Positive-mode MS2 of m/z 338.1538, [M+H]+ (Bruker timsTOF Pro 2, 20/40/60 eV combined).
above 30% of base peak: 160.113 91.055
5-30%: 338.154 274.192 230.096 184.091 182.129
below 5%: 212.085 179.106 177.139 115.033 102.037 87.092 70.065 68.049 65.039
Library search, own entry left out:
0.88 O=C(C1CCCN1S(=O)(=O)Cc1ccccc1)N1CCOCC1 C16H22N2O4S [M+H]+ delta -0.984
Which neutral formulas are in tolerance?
C16H23N3O3S (+1.5 ppm), C14H25FNO5P (+3.2 ppm), C10H23ClF3N5O2 (-8.0 ppm), C14H22F3N3OS (+8.8 ppm), C12H25ClN5O2P (+9.1 ppm); 48 CHNOPSFCl formulas within 10 ppm
Write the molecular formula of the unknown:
C16H23N3O3S
What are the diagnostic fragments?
91.055 = benzyl/tropylium
Which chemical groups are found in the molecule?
amide, secondary amine, sulfonamide, benzene ring, piperazine, pyrrolidine
Report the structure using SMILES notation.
O=C(C1CCCN1S(=O)(=O)Cc1ccccc1)N1CCNCC1
